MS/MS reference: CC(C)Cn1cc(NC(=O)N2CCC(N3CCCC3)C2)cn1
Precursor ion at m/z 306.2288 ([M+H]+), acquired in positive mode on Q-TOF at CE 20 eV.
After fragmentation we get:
tall (above 30% of base peak): [167.119 [C9H15N2O+] 306.230 [C16H28N5O+]]
medium (5-30%): [139.088 [C7H11N2O+] 141.139 [C8H17N2+] 166.098 [C8H12N3O+]]
short (below 5%): [235.156 [C12H19N4O+]]
